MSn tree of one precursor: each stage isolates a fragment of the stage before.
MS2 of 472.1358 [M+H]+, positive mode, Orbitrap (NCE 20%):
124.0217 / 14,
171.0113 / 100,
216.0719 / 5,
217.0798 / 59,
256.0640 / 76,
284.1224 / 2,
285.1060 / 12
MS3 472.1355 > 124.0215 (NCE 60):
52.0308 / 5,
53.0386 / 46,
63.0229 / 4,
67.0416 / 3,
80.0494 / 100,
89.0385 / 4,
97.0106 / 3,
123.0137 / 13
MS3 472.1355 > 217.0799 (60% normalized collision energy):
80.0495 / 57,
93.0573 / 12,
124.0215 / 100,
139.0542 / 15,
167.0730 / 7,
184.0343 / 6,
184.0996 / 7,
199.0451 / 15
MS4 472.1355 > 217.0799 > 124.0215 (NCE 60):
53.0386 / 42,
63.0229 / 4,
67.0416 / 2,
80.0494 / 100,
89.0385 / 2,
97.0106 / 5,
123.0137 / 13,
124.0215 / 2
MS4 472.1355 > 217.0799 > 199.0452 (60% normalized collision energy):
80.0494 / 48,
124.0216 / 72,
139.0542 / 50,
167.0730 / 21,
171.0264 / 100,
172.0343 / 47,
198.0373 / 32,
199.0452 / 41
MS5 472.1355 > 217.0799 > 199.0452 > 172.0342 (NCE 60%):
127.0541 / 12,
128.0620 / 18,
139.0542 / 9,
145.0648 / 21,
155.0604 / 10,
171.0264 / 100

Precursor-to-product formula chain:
C23H26N3O4S2+ -(C17H20N2O4S)-> C6H6NS+
C23H26N3O4S2+ -(C11H13NO4S)-> C12H13N2S+ -(C6H7N)-> C6H6NS+
C23H26N3O4S2+ -(C11H13NO4S)-> C12H13N2S+ -(H4N)-> C12H9NS+ -(CHN)-> C11H8S+
{"formula": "C23H25N3O4S2", "name": "BI-6C9", "smiles": "COc1ccc(S(=O)(=O)NCCCC(=O)Nc2ccc(Sc3ccc(N)cc3)cc2)cc1"}
